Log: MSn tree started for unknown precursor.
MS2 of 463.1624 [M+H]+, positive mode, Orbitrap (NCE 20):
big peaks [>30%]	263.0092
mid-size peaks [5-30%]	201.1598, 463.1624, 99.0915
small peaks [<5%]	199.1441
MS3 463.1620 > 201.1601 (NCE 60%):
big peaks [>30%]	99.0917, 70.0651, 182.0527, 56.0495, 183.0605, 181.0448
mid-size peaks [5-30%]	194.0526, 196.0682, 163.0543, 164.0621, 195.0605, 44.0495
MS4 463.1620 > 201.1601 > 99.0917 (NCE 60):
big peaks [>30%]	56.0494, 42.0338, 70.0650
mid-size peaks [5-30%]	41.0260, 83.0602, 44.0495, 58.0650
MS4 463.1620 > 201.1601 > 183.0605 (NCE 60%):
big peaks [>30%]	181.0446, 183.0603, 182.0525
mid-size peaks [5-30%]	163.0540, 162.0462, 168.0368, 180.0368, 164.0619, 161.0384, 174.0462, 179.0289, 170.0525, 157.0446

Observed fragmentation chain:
C24H29ClFN2O2S+ -(C14H8ClFS)-> C10H21N2O2+ -(C5H10O2)-> C5H11N2+
Empirical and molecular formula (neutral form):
C24H28ClFN2O2S
Which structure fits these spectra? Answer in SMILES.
Fc1ccc2c(c1)Sc1ccc(Cl)cc1CC2N1CCN(CCC2OCCCO2)CC1
